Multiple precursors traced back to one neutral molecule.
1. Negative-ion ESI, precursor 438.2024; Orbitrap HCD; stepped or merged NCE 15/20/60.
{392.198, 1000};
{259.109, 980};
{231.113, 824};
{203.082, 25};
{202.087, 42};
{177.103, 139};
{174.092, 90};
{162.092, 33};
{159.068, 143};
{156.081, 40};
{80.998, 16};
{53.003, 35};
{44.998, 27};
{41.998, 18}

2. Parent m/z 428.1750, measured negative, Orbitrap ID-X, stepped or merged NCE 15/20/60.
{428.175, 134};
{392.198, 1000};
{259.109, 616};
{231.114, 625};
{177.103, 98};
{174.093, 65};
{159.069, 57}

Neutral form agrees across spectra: 393.2042 from 438.2024 as [M+HCOO]-, 393.2056 from 428.1750 as [M+Cl]-.
FORMULA	C23H27N3O3
FRAGMENTS	from the [M+Cl]- precursor, 392.198 C23H26N3O3-, 259.109 C14H15N2O3-, 231.114 C13H15N2O2-, 177.103 C10H13N2O-, 174.093 C11H12NO-
SMILES	CCc1ccccc1N1CC(C(=O)Nc2ccc(CC(=O)N(C)C)cc2)CC1=O
